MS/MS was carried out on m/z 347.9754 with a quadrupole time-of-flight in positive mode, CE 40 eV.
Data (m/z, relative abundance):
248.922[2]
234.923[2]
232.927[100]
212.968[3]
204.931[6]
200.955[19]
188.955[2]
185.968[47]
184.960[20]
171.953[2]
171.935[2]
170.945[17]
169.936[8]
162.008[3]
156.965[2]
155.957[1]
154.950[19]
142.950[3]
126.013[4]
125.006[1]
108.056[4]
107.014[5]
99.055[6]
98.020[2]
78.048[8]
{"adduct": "[M+H]+", "precursor_ion": "C9H11BrN5O3S+", "fragments": "232.927 C7H6BrO2S+, 184.960 C7H6BrO+, 170.945 C6H4BrO+, 154.950 C6H4Br+, 78.048 C6H6+", "formula": "C9H10BrN5O3S", "smiles": "COc1ccc(S(=O)(=O)Nc2nnn(C)n2)cc1Br"}
